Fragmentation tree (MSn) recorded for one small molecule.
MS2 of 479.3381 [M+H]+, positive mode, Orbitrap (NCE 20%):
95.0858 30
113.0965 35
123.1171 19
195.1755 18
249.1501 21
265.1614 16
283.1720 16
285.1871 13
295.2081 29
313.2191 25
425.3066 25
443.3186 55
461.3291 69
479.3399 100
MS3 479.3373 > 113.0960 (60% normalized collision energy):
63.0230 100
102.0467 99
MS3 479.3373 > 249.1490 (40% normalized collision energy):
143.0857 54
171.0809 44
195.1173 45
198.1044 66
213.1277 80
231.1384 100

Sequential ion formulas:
C28H47O6+ -(C21H34O5)-> C7H13O+
C28H47O6+ -(C13H26O3)-> C15H21O3+
{"formula": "C28H46O6", "smiles": "CC(C)C(C)CC(O)C(C)(O)C1CCC2(O)C3=CC(=O)C4CC(O)C(O)CC4(C)C3CCC12C"}
